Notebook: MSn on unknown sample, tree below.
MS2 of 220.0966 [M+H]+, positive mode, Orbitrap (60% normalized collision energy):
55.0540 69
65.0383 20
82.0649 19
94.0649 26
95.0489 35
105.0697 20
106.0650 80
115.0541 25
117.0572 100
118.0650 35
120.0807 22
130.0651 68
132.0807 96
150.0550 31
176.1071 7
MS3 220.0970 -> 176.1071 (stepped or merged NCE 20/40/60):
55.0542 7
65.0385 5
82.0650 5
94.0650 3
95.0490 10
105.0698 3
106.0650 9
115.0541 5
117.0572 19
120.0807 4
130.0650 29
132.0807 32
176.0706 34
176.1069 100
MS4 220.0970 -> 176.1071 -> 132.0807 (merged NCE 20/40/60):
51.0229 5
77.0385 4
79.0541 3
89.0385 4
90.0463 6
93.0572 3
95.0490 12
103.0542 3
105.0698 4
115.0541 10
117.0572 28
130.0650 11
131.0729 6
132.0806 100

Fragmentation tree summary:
C12H14NO3+ -(CO2)-> C11H14NO+ -(C2H4O)-> C9H10N+
Neutral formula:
C12H13NO3
What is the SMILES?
C1CCC(=O)N(c2ccc(C(=O)O)cc2)C1
Proposed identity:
4-(2-oxopiperidin-1-yl)benzoic acid
